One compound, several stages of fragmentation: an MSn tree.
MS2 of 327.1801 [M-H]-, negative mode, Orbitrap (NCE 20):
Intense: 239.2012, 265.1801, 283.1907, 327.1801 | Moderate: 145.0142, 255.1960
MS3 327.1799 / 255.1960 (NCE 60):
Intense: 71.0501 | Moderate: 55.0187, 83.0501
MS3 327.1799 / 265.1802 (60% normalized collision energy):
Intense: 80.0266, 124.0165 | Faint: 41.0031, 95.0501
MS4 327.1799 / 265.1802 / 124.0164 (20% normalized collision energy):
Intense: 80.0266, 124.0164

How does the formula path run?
C17H27O6-, minus C2O3 gives C15H27O3-
C17H27O6-, minus CH2O3 gives C16H25O3-, minus C10H21 gives C6H4O3-
1. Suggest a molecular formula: C17H28O6
2. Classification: Tricarboxylic acids and derivatives
3. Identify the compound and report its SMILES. CCCCCCCCCCC(C(=O)O)C1(C(=O)O)CCC(=O)O1
4. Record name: Spiculisporic acid
